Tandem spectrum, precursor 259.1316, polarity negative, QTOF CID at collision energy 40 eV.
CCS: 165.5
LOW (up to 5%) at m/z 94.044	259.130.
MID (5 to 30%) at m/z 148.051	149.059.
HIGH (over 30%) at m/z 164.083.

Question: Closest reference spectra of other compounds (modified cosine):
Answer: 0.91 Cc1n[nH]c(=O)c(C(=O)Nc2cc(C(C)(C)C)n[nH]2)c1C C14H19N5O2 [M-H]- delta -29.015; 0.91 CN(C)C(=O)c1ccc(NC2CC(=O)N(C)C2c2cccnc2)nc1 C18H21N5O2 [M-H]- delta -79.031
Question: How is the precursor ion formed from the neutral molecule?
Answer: [M-H]-
Question: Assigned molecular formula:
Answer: C12H16N6O
Question: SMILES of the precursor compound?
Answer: n1[nH]c(NC(=O)c2nccnc2N)cc1C(C)(C)C
Question: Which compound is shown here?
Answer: 3-amino-N-(3-tert-butyl-1H-pyrazol-5-yl)pyrazine-2-carboxamide
